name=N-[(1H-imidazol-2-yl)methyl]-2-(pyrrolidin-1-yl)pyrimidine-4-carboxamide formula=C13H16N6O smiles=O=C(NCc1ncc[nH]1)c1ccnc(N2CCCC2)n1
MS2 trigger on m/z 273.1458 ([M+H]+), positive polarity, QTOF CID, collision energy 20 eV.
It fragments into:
strong (>30%): 273.1462 [C13H17N6O+] 193.1090 [C9H13N4O+]
medium (5-30%): 148.0877 [C8H10N3+] 81.0457 [C4H5N2+] 256.1210 [C13H14N5O+] 175.0984 [C9H11N4+] 205.1094 [C10H13N4O+]
Ion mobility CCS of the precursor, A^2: 170.4
